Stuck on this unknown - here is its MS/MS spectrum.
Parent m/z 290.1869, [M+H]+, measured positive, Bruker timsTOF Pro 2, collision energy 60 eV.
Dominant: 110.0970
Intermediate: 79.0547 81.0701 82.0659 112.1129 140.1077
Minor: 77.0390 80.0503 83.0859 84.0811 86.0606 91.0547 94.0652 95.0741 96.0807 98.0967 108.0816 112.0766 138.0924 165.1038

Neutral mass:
289.1790
Which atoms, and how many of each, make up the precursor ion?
C16H24N3O2+
Identify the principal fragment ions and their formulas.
165.1038 C9H13N2O+, 140.1077 C8H14NO+, 138.0924 C8H12NO+, 112.1129 C7H14N+, 110.0970 C7H12N+, 82.0659 C5H8N+, 81.0701 C6H9+, 79.0547 C6H7+
m/z 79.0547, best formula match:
C6H7+
What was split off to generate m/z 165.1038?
C7H11NO
Provide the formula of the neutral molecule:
C16H23N3O2
double_bond_equivalents:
7
Substructure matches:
tertiary amine, piperidine, morpholine
What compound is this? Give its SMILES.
C1CCN2CC(c3noc(C4CC4C4CC4)n3)OCC2C1
